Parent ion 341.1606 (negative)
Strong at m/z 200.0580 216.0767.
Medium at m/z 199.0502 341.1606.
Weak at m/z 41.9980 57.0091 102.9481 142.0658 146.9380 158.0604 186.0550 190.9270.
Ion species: [M-H]-
Elemental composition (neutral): C18H22N4O3
Major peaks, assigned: 216.0767 C11H10N3O2-; 200.0580 C11H8N2O2-; 199.0502 C11H7N2O2-; 41.9980 CNO-
What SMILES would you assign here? c1(C)onc(-c2ccccc2)c1C(=O)NNC(=O)NC1CCCCC1
Instrument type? Orbitrap ID-X
Which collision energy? merged NCE 20/30/60
